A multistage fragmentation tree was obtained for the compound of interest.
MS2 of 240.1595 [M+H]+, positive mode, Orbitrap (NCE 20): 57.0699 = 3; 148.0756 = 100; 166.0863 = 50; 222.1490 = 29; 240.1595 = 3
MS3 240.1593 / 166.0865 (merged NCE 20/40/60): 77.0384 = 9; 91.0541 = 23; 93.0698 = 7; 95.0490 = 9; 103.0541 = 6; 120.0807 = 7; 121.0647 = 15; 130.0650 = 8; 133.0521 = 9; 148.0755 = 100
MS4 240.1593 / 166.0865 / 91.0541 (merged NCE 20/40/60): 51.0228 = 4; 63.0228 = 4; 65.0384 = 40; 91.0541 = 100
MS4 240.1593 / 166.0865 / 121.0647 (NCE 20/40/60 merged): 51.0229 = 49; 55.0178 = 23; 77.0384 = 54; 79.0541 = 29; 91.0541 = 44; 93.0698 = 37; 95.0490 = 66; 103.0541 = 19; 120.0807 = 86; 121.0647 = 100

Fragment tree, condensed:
C13H22NO3+, minus C4H10O gives C9H12NO2+, minus C2H5NO2 gives C7H7+
C13H22NO3+, minus C4H10O gives C9H12NO2+, minus CH3NO gives C8H9O+
{"formula": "C13H21NO3", "smiles": "CC(C)(C)NCC(O)c1ccc(O)c(CO)c1", "name": "Salbutamol"}
